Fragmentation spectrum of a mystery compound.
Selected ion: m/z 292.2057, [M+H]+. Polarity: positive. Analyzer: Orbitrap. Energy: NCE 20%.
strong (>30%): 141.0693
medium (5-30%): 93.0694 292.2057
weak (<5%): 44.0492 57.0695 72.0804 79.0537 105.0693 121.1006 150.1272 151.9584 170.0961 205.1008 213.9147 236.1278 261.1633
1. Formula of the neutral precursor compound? C21H25N
2. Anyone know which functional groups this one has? tertiary amine; benzene ring; alkyne
3. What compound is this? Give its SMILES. CN(CC=CC#CC(C)(C)C)Cc1cccc2ccccc12
4. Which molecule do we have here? terbinafine
